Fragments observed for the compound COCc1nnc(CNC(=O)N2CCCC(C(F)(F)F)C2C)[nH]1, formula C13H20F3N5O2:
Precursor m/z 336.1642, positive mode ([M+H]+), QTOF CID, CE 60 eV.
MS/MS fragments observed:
| Ion m/z | rel_int | Ion |
| ---: | ---: | ---: |
| 77.021 | 10 | C3H3F2+ |
| 81.046 | 9 |  |
| 83.032 | 12 |  |
| 85.046 | 11 | C5H6F+ |
| 91.055 | 39 |  |
| 95.030 | 17 |  |
| 98.061 | 8 | C5H8NO+ |
| 103.036 | 23 | C5H5F2+ |
| 105.052 | 17 | C5H7F2+ |
| 109.046 | 100 |  |
| 111.061 | 84 |  |
| 123.041 | 6 | C5H6F3+ |
| 126.069 | 11 |  |
| 128.088 | 8 | C7H11FN+ |
| 131.068 | 13 | C7H9F2+ |
| 132.063 | 46 | C6H8F2N+ |
| 137.047 | 33 |  |
| 168.100 | 25 | C7H13F3N+ |
| 174.074 | 8 |  |
